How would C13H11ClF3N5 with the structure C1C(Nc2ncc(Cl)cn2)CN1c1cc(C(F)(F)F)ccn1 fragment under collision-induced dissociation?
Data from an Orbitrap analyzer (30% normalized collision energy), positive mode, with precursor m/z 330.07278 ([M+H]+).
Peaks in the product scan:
130.01669 / 43 C4H5ClN3+
142.01646 / 37 C5H5ClN3+
168.03223 / 276 C7H7ClN3+
175.04796 / 88 C7H6F3N2+
201.06339 / 999 C9H8F3N2+
330.07291 / 288 C13H12ClF3N5+
